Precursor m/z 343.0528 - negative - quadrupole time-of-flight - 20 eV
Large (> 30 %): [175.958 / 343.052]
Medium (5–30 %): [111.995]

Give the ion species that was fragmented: [M-H]-. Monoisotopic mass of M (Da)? 344.0598. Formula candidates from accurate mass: C14H17ClN2O4S (+0.9 ppm), C9H18Cl2N6O2S (+3.4 ppm), C10H10F2N8O2S (-4.3 ppm), C12H13F5N2O2S (-5.0 ppm), C7H13F5N4O4S (+6.7 ppm); 120 CHNOPSFCl formulas within 10 ppm. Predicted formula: C14H17ClN2O4S. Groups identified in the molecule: carboxylic acid, sulfonamide, pyridine, pyrrolidine, aryl chloride. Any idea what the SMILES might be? O=C(O)C1CC2CCCCC2N1S(=O)(=O)c1cncc(Cl)c1. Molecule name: 1-[(5-chloropyridin-3-yl)sulfonyl]-octahydro-1H-indole-2-carboxylic acid.
